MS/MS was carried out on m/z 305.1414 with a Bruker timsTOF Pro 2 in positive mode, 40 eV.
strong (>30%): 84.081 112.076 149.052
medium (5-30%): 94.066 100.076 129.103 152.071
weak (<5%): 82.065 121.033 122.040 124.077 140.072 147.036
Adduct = [M+H]+
Fragments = 152.071 C8H10NO2+, 149.052 C8H6FN2+, 129.103 C6H13N2O+, 112.076 C6H10NO+, 84.081 C5H10N+
Formula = C15H17FN4O2
Rdbe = 9
Groups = amide; aniline nitrogen; nitrile; benzene ring; piperidine; aryl fluoride
Name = 1-{2-[(3-cyano-4-fluorophenyl)amino]acetyl}piperidine-3-carboxamide
Smiles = N#Cc1cc(NCC(=O)N2CCCC(C(N)=O)C2)ccc1F
